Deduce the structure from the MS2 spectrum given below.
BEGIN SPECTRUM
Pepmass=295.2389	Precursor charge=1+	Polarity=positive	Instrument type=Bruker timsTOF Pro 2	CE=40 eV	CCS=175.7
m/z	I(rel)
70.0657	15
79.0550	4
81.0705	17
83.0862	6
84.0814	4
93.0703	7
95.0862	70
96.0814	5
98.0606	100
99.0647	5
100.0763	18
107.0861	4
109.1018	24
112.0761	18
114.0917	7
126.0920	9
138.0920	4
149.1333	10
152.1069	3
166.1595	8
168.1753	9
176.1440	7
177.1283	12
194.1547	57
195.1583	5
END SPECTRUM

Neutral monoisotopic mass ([M+H]+): 295.2389 - 1.0073 = 294.2316 Da
6 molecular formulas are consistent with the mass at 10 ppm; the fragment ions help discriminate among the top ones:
C10H30N8S +0.7 ppm, 6%
C17H30N2O2 +3.0 ppm, 98%
C10H27FN8O +8.3 ppm, 32%
C12H28F2N6 -9.3 ppm, 8%
No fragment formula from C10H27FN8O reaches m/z 168.1753, yet C17H30N2O2 explains it as C11H22N+.
Best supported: C17H30N2O2, mass error +3.0 ppm, RDBE 4.
Fragment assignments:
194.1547 C12H20NO+, loss of C5H11NO
177.1283 C12H17O+, loss of C5H14N2O
112.0761 C6H10NO+, loss of C11H21NO
109.1018 C8H13+, loss of C9H18N2O2
100.0763 C5H10NO+, loss of C12H21NO
98.0606 C5H8NO+, loss of C12H23NO
95.0862 C7H11+, loss of C10H20N2O2
81.0705 C6H9+, loss of C11H22N2O2
70.0657 C4H8N+, loss of C13H23NO2; pyrrolinium (proline/pyrrolidine immonium)
Product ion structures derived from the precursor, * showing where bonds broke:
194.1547 *C(=O)N1CCCC1CC1CCCCC1
112.0761 *CC1CCCN1C(*)=O
109.1018 *C(*)CC1CCCCC1
100.0763 *NC1CCOCC1
Output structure C1CC(NC(=O)N2CCCC2CC2CCCCC2)CCO1, formula C17H30N2O2.
Stereochemistry: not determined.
